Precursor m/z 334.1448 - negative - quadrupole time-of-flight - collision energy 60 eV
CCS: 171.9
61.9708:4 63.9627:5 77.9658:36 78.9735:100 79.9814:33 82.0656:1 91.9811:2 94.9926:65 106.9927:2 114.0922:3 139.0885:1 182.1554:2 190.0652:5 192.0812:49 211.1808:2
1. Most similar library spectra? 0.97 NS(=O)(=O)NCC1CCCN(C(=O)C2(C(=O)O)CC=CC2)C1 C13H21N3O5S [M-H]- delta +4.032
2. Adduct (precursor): [M-H]-
3. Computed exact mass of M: 335.1515
4. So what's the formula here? C13H25N3O5S
5. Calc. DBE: 3
6. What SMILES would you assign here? CCC(CC)(C(=O)O)C(=O)N1CCCC(CNS(N)(=O)=O)C1
